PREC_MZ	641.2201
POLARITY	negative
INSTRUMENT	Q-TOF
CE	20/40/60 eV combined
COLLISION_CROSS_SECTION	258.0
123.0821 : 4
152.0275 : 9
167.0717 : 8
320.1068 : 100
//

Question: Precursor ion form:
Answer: [2M-H]-
Question: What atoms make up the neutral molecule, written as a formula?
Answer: C17H20ClNO3
Question: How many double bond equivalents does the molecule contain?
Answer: 8
Question: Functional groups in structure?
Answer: carboxylic acid, amide, benzene ring, aryl chloride
Question: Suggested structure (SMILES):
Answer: C1CN(C(=O)CC2CCC(C(=O)O)CC2)c2ccc(Cl)cc21
Question: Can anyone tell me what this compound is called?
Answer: 4-[2-(5-chloro-2,3-dihydro-1H-indol-1-yl)-2-oxoethyl]cyclohexane-1-carboxylic acid
